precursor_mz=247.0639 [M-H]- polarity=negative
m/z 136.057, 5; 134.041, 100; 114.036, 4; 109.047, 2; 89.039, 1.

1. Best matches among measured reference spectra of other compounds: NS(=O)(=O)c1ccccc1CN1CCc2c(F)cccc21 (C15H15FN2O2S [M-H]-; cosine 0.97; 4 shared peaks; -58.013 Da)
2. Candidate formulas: C11H9FN4O2 (+0.9 ppm), C8H15F3O3S (+7.2 ppm), C14H16S2 (+7.4 ppm); 22 CHNOPSFCl formulas within 10 ppm
3. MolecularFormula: C11H9FN4O2
4. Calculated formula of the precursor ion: C11H8FN4O2-
5. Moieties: amide; benzene ring; aryl fluoride
6. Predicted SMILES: O=C(c1nc(=O)[nH][nH]1)N1CCc2ccc(F)cc21
7. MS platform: Bruker timsTOF Pro 2
8. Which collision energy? 60 eV
9. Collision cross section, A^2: 154.5
